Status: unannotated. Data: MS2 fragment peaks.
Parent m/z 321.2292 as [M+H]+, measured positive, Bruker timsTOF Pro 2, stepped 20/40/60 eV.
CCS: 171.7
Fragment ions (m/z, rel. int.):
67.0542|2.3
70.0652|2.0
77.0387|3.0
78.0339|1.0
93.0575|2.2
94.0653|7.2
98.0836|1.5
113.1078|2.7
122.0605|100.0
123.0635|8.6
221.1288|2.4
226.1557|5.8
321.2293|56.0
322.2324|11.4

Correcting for [M+H]+, the parent compound comes out at 321.2292 - 1.0073 = 320.2219 Da.
Elemental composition C17H28N4O2 (+2.2 ppm, RDBE 6), picked from 12 formulas within 10 ppm.
Given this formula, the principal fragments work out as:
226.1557 C11H20N3O2+, loss of C6H9N
122.0605 C7H8NO+, loss of C10H21N3O
94.0653 C6H8N+, loss of C11H21N3O2
Each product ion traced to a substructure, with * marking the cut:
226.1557 *C(=O)N1CCOC(CN2CCN(C)CC2)C1
122.0605 *C(=O)c1c(C)ccn1C
94.0653 *c1c(C)ccn1C
This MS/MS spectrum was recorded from Cc1ccn(C)c1C(=O)N1CCOC(CN2CCN(C)CC2)C1, which has the formula C17H28N4O2.
